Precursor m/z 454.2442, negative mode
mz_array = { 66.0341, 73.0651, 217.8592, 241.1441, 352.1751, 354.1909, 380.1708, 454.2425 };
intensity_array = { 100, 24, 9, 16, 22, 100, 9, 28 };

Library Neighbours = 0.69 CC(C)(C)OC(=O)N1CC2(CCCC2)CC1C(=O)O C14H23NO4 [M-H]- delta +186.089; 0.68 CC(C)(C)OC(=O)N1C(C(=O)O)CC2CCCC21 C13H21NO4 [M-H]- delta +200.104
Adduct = [M-H]-
Formula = C24H33N5O4
Precursor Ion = C24H32N5O4-
Smiles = Cc1cc(N2CCN(C3CC(C(=O)O)N(C(=O)OC(C)(C)C)C3)CC2)n(-c2ccccc2)n1
Instrument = Orbitrap ID-X
Collision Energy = 30% (normalized)
